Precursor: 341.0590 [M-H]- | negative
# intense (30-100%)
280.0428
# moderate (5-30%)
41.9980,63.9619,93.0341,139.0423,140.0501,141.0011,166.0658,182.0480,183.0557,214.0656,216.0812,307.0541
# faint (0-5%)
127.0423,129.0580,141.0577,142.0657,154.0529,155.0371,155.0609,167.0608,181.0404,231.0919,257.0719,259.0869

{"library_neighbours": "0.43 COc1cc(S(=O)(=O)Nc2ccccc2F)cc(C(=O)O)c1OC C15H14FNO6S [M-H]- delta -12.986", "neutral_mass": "342.0674", "formula": "C17H14N2O4S", "fragments": "280.0428 C16H10NO2S-, 141.0011 C6H5O2S-, 63.9619 O2S-", "rdbe": "12", "class": "Sulfanilides", "name": "oxamflatin", "smiles": "O=C(C=CC#Cc1cccc(NS(=O)(=O)c2ccccc2)c1)NO", "instrument": "Orbitrap ID-X", "collision_energy": "NCE 60%"}
